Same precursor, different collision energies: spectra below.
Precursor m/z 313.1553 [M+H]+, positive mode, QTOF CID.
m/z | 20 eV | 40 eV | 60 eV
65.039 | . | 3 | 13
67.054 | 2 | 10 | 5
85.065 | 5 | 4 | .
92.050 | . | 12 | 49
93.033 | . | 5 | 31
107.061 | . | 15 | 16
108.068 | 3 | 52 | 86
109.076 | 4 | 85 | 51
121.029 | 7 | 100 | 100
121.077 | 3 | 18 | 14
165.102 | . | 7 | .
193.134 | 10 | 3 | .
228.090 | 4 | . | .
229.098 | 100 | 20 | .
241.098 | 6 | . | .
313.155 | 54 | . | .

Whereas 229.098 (C13H13N2O2+) is the most intense fragment under gentle conditions, 121.029 (C7H5O2+) prevails under harsh ones.
Question: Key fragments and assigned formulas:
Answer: 229.098 C13H13N2O2+, 193.134 C11H17N2O+, 121.077 C7H9N2+, 121.029 C7H5O2+, 109.076 C6H9N2+, 108.068 C6H8N2+, 107.061 C6H7N2+, 93.033 C6H5O+
Question: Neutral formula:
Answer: C18H20N2O3
Question: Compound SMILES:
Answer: O=C(Nc1ccc(NC2CCOCC2)cc1)c1ccccc1O
